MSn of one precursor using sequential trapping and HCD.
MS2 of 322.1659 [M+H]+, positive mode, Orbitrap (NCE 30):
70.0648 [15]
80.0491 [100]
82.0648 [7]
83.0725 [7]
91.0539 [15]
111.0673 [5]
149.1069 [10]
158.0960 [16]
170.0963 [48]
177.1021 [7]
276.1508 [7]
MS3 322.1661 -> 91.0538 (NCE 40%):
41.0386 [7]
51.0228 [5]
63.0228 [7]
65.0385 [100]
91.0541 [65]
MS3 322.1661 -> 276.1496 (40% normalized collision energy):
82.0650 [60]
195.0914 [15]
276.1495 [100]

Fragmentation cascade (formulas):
C18H20N5O+ -(H2N2O)-> C18H18N3+
Determine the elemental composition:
C18H19N5O
Which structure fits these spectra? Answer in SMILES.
O=C(Cn1cccc1)N1CCC(n2cc(-c3ccccc3)nn2)C1
